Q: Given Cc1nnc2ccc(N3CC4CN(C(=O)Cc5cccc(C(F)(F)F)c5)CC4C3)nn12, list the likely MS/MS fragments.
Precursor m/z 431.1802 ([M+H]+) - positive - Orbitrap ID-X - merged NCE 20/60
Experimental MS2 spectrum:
(44.0493, 6)
(82.0647, 6)
(135.0661, 33)
(141.0506, 7)
(159.0412, 23)
(202.1084, 8)
(245.1507, 15)
(431.1799, 100)
